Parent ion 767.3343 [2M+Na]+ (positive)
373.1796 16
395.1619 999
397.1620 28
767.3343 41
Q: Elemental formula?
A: C17H28N2O5S
Q: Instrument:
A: Bruker timsTOF Pro 2
Q: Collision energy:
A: 20/40/60 eV combined
Q: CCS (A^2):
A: 257.6
